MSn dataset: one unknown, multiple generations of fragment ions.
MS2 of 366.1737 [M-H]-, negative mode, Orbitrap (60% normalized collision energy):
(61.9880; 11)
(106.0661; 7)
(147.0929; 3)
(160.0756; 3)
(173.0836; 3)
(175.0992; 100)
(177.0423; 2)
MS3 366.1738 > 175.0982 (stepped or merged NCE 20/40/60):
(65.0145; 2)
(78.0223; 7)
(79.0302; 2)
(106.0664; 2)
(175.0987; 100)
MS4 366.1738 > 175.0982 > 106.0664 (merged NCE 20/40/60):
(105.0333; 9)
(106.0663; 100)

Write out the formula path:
C20H21FN5O- -(C11H10FNO)-> C9H11N4-
{"formula": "C20H22FN5O", "smiles": "CC(C)c1nnc2ccc(NC(=O)NC3CC(c4cccc(F)c4)C3)cn12"}
